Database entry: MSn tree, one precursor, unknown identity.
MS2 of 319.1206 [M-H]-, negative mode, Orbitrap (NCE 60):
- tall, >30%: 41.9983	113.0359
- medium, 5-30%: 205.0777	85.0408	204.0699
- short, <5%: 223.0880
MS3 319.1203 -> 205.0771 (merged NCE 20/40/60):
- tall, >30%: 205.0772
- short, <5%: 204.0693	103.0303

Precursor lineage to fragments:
C18H15N4O2- -(C4H6N2O2)-> C14H9N2-
- Write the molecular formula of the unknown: C18H16N4O2
- Structure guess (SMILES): CNC(=O)CNC(=O)c1cc(-c2ccccn2)nc2ccccc12
